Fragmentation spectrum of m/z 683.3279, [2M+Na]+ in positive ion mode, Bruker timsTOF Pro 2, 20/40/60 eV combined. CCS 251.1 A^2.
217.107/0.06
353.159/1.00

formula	C17H22N4O3
fragments	353.159 C17H22N4NaO3+
